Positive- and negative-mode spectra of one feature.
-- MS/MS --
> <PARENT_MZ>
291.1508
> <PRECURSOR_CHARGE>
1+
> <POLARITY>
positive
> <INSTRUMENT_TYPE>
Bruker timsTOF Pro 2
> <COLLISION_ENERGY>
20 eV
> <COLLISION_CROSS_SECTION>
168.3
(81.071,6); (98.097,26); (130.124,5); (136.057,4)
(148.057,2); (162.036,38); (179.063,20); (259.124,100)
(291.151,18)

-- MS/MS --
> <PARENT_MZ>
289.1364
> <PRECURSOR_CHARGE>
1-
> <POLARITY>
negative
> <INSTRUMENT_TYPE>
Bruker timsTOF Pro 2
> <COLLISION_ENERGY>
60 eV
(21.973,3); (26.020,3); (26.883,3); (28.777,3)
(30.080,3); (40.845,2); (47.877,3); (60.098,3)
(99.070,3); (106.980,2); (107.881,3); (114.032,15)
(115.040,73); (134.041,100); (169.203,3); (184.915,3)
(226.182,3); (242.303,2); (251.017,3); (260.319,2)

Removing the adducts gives 290.1435 from 291.1508 as [M+H]+, 290.1437 from 289.1364 as [M-H]-.
1. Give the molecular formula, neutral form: C16H19FN2O2
2. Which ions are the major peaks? from the [M-H]- precursor, 115.040 C8H5N-; 114.032 C8H4N-
3. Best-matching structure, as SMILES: COC1CCCCC1NC(=O)c1cc2c(F)cccc2[nH]1
